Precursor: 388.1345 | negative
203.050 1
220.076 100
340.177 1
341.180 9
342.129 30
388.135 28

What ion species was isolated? [M+HCOO]-
Give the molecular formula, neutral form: C15H22FN3O3S
SMILES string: N(CCc1cccc(F)c1)C(=O)NC1CCCN(S(C)(=O)=O)C1
Chemical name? 1-[2-(3-fluorophenyl)ethyl]-3-(1-methanesulfonylpiperidin-3-yl)urea
MS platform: Bruker timsTOF Pro 2
Collision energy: 20 eV
Collision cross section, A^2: 201.3
